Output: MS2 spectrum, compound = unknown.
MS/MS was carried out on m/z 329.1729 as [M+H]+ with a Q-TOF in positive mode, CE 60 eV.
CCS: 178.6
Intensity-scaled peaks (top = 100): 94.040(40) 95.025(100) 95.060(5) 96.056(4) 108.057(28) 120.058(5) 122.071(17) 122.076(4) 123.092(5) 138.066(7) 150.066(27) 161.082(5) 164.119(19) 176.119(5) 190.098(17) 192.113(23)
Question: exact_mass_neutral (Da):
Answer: 328.1648
Question: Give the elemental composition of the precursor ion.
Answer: C16H21N6O2+
Question: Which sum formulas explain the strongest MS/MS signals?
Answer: 192.113 C10H14N3O+, 190.098 C10H12N3O+, 164.119 C9H14N3+, 150.066 C7H8N3O+, 122.071 C6H8N3+, 108.057 C5H6N3+, 95.025 C4H3N2O+, 94.040 C4H4N3+
Question: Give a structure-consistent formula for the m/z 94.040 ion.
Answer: C4H4N3+
Question: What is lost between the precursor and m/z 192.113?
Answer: C6H7N3O
Question: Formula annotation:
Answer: C16H20N6O2
Question: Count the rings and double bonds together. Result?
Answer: 10
Question: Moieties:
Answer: amide, aniline nitrogen, morpholine, pyrrolidine, pyrazole, pyrimidine
Question: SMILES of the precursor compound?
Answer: O=C(c1cc[nH]n1)N1CCOC(c2ccnc(N3CCCC3)n2)C1
